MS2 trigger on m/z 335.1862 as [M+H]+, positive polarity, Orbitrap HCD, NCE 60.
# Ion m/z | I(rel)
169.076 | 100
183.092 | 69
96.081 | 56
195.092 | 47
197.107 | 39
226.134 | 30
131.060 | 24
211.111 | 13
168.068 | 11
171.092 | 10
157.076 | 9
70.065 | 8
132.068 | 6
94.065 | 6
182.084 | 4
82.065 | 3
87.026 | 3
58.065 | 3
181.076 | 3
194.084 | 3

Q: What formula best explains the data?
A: C20H22N4O
Q: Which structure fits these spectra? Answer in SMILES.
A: c1cnc2nc(C3CCN(Cc4cc(C5CC5)on4)CC3)ccc2c1
Q: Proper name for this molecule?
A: 2-{1-[(5-cyclopropyl-1,2-oxazol-3-yl)methyl]piperidin-4-yl}-1,8-naphthyridine
